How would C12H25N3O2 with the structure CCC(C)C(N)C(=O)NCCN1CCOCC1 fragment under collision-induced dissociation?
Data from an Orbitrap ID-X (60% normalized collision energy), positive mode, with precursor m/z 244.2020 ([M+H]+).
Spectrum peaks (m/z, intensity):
114.091 <27> [C6H12NO+]
86.096 <100> [C5H12N+]
72.044 <61> [C3H6NO+]
70.065 <3> [C4H8N+]
69.070 <33> [C5H9+]
44.049 <22> [C2H6N+]
41.039 <3> [C3H5+]
